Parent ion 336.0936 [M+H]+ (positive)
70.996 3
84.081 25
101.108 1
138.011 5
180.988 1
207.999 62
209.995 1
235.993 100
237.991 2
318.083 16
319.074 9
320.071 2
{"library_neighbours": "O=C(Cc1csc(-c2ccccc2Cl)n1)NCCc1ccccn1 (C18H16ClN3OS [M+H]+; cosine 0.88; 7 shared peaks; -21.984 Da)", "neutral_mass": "335.0859", "formula": "C16H18ClN3OS", "precursor_ion": "C16H19ClN3OS+", "fragments": "318.083 C16H17ClN3S+, 235.993 C11H7ClNOS+, 207.999 C10H7ClNS+, 84.081 C5H10N+", "rdbe": "9", "smiles": "NCC1CCCN1C(=O)Cc1csc(-c2ccccc2Cl)n1", "instrument": "Bruker timsTOF Pro 2", "collision_energy": "40 eV", "ccs": "172.2"}
